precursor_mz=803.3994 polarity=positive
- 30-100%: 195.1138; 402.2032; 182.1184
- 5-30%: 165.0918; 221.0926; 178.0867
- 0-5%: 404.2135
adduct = [2M+H]+
formula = C21H27N3O5
fragments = 402.2032 C21H28N3O5+; 221.0926 C11H13N2O3+; 195.1138 C10H15N2O2+; 182.1184 C10H16NO2+; 165.0918 C10H13O2+
groups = amide, methoxy, urea, benzene ring, piperidine, furan
smiles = COc1ccc(CCNC(=O)NC2CCN(C(=O)c3ccoc3)CC2)cc1OC
instrument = Bruker timsTOF Pro 2
collision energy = 40 eV
ccs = 273.5
